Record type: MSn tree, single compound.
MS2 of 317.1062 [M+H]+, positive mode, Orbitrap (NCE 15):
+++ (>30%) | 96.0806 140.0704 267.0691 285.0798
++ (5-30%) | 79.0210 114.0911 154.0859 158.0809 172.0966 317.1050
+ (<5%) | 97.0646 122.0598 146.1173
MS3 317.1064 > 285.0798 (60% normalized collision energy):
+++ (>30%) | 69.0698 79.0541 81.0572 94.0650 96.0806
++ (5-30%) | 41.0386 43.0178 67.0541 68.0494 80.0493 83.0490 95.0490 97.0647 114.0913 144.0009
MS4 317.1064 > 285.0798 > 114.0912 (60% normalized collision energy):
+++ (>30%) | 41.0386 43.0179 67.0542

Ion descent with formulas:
C14H19ClFN2O3+ -(CH4O)-> C13H15ClFN2O2+ -(C7H3ClFNO)-> C6H12NO+
Formula: C14H18ClFN2O3
Smiles: COC1(CO)CCN(C(=O)Nc2cccc(F)c2Cl)CC1
